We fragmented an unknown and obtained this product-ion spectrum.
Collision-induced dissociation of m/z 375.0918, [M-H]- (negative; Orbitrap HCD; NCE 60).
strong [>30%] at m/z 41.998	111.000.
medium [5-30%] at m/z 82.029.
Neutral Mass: 376.0990
Precursor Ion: C19H17ClFN2O3-
Diagnostic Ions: 41.998 = cyanate
Formula: C19H18ClFN2O3
Rdbe: 11
Groups: amide; lactam; methoxy; benzene ring; aryl fluoride; aryl chloride
Smiles: COc1ccc(Cl)cc1C(=O)NCC1CC(=O)N(c2ccc(F)cc2)C1
